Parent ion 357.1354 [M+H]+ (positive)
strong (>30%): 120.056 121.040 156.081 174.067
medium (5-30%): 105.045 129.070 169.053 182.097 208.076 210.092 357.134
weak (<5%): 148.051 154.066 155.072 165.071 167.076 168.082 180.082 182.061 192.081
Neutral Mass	356.1273
Formula	C21H16N4O2
Smiles	c1(C2CC(=O)N(c3cccc4ccccc34)C2)nc(-c2cccnc2)no1
Name	1-(naphthalen-1-yl)-4-[3-(pyridin-3-yl)-1,2,4-oxadiazol-5-yl]pyrrolidin-2-one
Instrument	Bruker timsTOF Pro 2
Collision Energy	40 eV
Ccs	192.6
